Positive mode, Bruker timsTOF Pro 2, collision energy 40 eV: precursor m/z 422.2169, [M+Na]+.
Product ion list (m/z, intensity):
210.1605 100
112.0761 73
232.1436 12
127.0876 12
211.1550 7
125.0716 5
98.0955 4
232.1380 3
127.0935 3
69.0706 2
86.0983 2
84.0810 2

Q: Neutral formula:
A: C21H29N5O3
Q: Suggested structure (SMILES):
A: COc1cc(-c2noc(CN3CCN(C(=O)N4CCCCC4)CC3)n2)ccc1C
